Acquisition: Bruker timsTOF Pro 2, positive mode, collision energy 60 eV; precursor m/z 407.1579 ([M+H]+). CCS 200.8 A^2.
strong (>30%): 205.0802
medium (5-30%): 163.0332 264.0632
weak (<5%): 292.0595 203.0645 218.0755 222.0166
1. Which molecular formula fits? C19H26N4O2S2
2. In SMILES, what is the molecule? CC1CCc2c(sc3nc(SCC(=O)N4CC(C)OC(C)C4)nc(N)c23)C1
